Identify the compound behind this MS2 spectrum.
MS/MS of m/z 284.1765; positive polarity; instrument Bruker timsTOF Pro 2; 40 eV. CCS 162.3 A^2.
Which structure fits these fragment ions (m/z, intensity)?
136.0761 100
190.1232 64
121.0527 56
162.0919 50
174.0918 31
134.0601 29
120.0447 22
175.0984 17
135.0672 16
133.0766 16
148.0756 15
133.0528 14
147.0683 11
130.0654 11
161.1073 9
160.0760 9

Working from [M+H]+: M = 284.1765 - 1.0073 = 283.1692 Da.
Candidate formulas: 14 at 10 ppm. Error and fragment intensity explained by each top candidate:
C14H22FN3O2 -1.3 ppm, 89%
C17H21N3O +2.7 ppm, 100%
C7H19F2N9O +4.1 ppm, 92%
C14H25N3OS -9.2 ppm, 89%
Chosen: C17H21N3O. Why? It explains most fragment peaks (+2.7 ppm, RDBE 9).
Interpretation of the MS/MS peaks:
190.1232 C12H16NO+, loss of C5H6N2
174.0918 C11H12NO+, loss of C6H10N2
162.0919 C10H12NO+, loss of C7H10N2
136.0761 C8H10NO+, loss of C9H12N2
134.0601 C8H8NO+, loss of C9H14N2
121.0527 C7H7NO+, loss of C10H15N2
120.0447 C7H6NO+, loss of C10H16N2
Structural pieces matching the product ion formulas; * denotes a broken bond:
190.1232 *C1CCN(c2ccccc2OC)CC1
174.0918 *Oc1ccccc1N1CCC(*)CC1
121.0527 *N(*)c1ccccc1OC
120.0447 *N(*)c1ccccc1OC
Thus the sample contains N-[1-(2-methoxyphenyl)piperidin-4-yl]pyridin-2-amine (C17H21N3O), drawn as COc1ccccc1N1CCC(Nc2ccccn2)CC1.
